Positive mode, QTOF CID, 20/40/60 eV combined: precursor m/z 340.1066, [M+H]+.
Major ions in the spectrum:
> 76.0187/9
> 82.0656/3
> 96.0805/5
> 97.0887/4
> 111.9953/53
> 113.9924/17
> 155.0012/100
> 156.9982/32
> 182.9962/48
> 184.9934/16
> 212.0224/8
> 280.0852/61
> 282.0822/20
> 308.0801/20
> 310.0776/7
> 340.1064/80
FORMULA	C15H18ClN3O4
SMILES	COC(=O)C1CCN(C(=O)c2ncc(C(N)=O)cc2Cl)CC1C
